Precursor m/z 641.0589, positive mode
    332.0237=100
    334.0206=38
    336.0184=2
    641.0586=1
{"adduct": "[2M+Na]+", "formula": "C13H12ClN3O2S", "instrument": "Bruker timsTOF Pro 2", "collision_energy": "stepped 20/40/60 eV", "ccs": "248.8"}
